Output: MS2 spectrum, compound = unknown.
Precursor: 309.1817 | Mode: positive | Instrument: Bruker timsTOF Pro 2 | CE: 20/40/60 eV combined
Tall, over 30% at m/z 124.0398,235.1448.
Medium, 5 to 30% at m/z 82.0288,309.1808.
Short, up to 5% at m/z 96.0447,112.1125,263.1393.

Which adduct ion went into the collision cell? [M+H]+. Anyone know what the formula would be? C16H24N2O4. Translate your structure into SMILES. CCCC1(C(=O)OCC)CCCN1C(=O)c1nc(C)oc1C.
